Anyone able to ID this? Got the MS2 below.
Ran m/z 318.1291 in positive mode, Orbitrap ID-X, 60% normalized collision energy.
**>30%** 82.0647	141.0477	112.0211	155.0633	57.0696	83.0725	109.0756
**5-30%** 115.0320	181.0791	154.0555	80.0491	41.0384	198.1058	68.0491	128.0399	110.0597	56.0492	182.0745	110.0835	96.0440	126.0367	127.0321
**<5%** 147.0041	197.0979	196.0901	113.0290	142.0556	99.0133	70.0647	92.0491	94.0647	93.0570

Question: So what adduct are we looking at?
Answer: [M+H]+
Question: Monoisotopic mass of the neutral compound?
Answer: 317.1232
Question: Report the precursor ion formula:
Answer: C13H24N3O2S2+
Question: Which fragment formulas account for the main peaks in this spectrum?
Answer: 155.0633 C7H11N2S+, 141.0477 C6H9N2S+, 112.0211 C5H6NS+, 82.0647 C5H8N+, 57.0696 C4H9+
Question: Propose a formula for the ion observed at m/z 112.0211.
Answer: C5H6NS+
Question: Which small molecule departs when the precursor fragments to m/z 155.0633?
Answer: C6H13NO2S
Question: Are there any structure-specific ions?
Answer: 57.0696 = butyl cation
Question: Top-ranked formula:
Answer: C13H23N3O2S2
Question: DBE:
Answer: 4
Question: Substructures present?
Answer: sulfonamide, piperidine
Question: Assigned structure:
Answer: CCCCS(=O)(=O)N1CCC(c2nnc(CC)s2)CC1
